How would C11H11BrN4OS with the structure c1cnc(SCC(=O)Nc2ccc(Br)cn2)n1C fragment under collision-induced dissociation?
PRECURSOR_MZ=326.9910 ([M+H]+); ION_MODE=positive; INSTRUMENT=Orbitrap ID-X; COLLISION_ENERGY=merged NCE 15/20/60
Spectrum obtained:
        m/z intensidade  atribuição
   155.0274         100   C6H7N2OS+
   212.9661          58  C7H6BrN2O+
   127.0325          47    C5H7N2S+
   184.9711          34   C6H6BrN2+
   113.0168          12    C4H5N2S+
   326.9912          11 C11H12BrN4OS+
    95.0604           5     C5H7N2+
   173.9552           4
